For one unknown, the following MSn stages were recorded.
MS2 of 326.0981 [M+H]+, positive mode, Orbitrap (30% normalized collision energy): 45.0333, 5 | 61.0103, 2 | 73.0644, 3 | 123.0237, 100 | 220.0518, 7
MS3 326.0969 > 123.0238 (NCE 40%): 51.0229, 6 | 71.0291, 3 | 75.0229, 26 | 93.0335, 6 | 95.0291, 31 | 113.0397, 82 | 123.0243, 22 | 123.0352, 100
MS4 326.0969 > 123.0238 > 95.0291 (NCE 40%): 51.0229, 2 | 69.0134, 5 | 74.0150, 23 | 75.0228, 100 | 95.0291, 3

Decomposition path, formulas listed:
C14H17FN3O3S+ -(C7H13N3O2S)-> C7H4FO+ -(CO)-> C6H4F+
formula	C14H16FN3O3S
smiles	CCOCCSc1nnc(CNC(=O)c2ccc(F)cc2)o1
